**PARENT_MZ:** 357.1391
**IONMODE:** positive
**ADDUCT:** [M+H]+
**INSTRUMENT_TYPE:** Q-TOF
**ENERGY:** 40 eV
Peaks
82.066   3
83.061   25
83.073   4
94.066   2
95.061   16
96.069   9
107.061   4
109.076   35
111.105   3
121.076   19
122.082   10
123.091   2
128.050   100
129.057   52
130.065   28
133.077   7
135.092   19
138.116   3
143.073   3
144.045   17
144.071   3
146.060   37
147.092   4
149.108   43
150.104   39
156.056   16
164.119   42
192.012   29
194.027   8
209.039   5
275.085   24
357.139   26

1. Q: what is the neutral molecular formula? C18H20N4O2S
2. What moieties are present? sulfonamide, benzene ring, pyridine, piperidine, pyrazole
3. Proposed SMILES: Cn1nccc1C1CCCCN1S(=O)(=O)c1cccc2cnccc12
